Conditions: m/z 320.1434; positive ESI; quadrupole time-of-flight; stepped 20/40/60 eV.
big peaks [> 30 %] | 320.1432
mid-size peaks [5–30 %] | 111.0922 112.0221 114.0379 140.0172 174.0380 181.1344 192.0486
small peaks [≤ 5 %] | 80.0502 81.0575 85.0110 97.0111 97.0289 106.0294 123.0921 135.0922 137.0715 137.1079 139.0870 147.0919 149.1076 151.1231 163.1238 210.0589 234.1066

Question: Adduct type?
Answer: [M+H]+
Question: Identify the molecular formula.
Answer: C16H21N3O2S
Question: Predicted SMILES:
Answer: Cc1cscc1NC(=O)C1CCOC1c1c(C)nn(C)c1C
